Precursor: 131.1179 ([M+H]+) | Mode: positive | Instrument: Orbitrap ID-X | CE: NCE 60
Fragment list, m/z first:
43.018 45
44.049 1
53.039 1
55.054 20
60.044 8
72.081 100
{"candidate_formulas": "C6H14N2O (+0.1 ppm)", "formula": "C6H14N2O", "fragments": "72.081 C4H10N+; 55.054 C4H7+; 43.018 C2H3O+", "rdbe": "1", "class": "Carboximidic acids and derivatives / Carboximidic acids", "groups": "amide; primary amine", "name": "N-(4-aminobutyl)acetamide", "smiles": "CC(=O)NCCCCN", "main_genus": "Homo"}
